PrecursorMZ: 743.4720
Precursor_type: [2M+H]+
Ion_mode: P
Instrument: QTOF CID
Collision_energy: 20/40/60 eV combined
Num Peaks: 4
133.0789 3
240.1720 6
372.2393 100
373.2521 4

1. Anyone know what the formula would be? C20H29N5O2
2. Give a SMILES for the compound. C(NC(=O)CCN(C)C)C1CCC(NC(=O)c2cnc3cc(C)ccn23)C1
